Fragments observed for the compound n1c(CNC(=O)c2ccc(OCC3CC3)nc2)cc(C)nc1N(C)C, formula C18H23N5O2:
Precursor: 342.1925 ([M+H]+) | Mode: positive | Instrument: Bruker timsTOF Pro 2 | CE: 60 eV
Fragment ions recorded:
122.024 100 C6H4NO2+
94.029 53 C5H4NO+
151.098 18 C7H11N4+
166.122 13
165.114 10 C8H13N4+
150.103 9 C8H12N3+
95.060 8 C5H7N2+
66.034 7 C4H4N+
138.104 3 C7H12N3+
227.093 2 C12H11N4O+
254.103 2 C13H12N5O+
149.095 2
CCS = 198.0
